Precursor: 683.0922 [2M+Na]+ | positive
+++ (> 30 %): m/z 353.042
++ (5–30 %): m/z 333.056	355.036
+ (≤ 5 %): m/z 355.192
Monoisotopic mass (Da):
330.0520
Top-ranked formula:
C15H11ClN4O3
Which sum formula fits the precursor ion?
C30H22Cl2N8NaO6+
Rings/DBs:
12
MS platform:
Bruker timsTOF Pro 2
Energy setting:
40 eV
CCS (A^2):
231.2
